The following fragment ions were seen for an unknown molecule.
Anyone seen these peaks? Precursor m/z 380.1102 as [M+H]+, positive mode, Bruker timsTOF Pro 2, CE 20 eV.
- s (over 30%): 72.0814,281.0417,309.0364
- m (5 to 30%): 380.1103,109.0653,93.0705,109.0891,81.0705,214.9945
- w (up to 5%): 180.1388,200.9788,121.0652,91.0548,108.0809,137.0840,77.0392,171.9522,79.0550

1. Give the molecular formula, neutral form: C17H21N3O3S2
2. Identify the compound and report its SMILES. CN(C(=O)C1CC12CCN(S(=O)(=O)c1ccc(C#N)s1)CC2)C1CC1
